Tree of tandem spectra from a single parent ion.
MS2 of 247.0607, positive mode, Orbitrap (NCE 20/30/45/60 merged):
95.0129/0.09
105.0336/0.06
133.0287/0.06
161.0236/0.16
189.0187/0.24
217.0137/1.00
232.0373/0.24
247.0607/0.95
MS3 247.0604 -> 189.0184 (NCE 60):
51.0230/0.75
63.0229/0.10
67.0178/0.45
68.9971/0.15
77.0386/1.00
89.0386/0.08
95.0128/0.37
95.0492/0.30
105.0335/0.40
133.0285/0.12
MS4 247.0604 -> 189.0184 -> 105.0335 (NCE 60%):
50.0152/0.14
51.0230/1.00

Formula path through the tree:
C13H11O5+ -(C3H6O)-> C10H5O4+
Adduct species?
[M+H]+
From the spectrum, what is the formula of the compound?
C13H10O5
Biosynthetic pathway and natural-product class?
Shikimates and Phenylpropanoids > Coumarins > Furocoumarins
What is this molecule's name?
Isopimpinellin
Canonical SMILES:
COc1c2ccoc2c(OC)c2oc(=O)ccc12
